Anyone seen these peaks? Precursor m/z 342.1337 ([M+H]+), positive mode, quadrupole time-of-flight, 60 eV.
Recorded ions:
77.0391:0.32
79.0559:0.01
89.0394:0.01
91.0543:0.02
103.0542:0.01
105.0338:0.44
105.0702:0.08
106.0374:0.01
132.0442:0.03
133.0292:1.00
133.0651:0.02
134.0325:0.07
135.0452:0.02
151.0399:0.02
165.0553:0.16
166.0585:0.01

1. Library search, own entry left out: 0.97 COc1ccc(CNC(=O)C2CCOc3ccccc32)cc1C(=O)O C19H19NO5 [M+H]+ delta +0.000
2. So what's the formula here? C19H19NO5
3. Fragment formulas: 165.0553 C9H9O3+, 133.0292 C8H5O2+, 105.0702 C8H9+, 105.0338 C7H5O+, 77.0391 C6H5+
4. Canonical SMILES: COc1ccc(CNC(=O)C2COc3ccccc3C2)cc1C(=O)O
